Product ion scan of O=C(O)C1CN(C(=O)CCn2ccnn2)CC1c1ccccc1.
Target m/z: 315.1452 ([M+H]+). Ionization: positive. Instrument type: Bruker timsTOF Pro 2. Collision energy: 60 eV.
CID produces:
low abundance: m/z 107.050, 144.081 [C10H10N+], 157.065 [C11H9O+]
less abundant: m/z 77.039 [C6H5+], 79.055 [C6H7+], 103.055 [C8H7+], 115.055 [C9H7+], 117.070 [C9H9+]
abundant: m/z 91.055 [C7H7+], 127.055 [C10H7+], 128.062 [C10H8+], 129.070 [C10H9+]
